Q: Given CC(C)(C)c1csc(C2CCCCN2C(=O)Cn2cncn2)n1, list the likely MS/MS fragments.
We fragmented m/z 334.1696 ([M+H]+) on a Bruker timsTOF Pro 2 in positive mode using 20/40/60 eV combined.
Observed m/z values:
70.0651 (84, C4H8N+), 84.0807 (94, C5H10N+), 110.0350 (57, C4H4N3O+), 142.0689 (89, C7H12NS+), 154.0685 (59, C8H12NS+), 166.0688 (65, C9H12NS+), 179.0879 (89, C11H15S+), 192.0844 (70, C11H14NS+), 193.0979 (81), 208.1155 (160, C12H18NS+), 265.1366 (95, C14H21N2OS+), 334.1702 (999, C16H24N5OS+)
CCS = 173.6
